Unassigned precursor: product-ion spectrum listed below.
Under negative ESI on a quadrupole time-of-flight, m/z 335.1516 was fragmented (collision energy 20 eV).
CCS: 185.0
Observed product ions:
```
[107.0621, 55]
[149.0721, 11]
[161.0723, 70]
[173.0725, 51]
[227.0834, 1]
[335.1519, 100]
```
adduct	[M-H]-
neutral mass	336.1586
precursor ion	C19H19N4O2-
fragments	173.0725 C10H9N2O-, 161.0723 C9H9N2O-, 149.0721 C8H9N2O-, 107.0621 C6H7N2-
formula	C19H20N4O2
rdbe	12
groups	amide; benzene ring; pyridine; indole
smiles	Cc1ccc(NC(=O)CCNC(=O)c2cn(C)c3ccccc23)nc1
